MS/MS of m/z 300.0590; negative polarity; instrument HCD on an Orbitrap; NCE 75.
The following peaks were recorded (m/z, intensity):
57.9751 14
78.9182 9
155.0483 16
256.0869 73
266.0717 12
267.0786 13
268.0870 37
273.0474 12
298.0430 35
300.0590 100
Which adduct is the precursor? [M-H]-
Composition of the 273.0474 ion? C17H9N2S-
Chemical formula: C18H11N3S
RDB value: 15
What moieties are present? nitrile, benzene ring, pyridine, imidazole
Structure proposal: N#Cc1c(-c2ccccc2)cc(=S)n2c1[nH]c1ccccc12
Which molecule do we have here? 3-phenyl-1-thioxo-1,5-dihydropyrido[1,2-a]benzimidazole-4-carbonitrile
